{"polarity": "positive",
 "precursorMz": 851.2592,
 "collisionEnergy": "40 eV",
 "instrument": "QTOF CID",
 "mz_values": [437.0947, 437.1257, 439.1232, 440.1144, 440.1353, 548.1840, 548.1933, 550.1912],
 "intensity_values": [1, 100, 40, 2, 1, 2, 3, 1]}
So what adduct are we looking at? [2M+Na]+
Which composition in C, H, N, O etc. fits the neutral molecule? C22H23ClN2O4
Formula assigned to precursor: C44H46Cl2N4NaO8+
